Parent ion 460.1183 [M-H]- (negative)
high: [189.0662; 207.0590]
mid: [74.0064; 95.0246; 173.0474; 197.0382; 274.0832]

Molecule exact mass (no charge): 461.1257. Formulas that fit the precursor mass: C21H23N3O7S (-0.2 ppm), C17H27F3NO6PS (+1.5 ppm), C12H23ClF2N9O4P (-2.5 ppm), C21H26ClF2NO4S (+3.6 ppm), C14H27Cl2FN7O3P (-4.0 ppm); 148 CHNOPSFCl formulas within 5 ppm. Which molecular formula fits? C21H23N3O7S. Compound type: Organoheterocyclic compounds > Lactams > Beta lactams. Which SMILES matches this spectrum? Cc1oc(=O)oc1COC(=O)C1N2C(=O)C(NC(=O)C(N)c3ccccc3)C2SC1(C)C. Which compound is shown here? Lenampicillin. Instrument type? Orbitrap ID-X. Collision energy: NCE 30%.
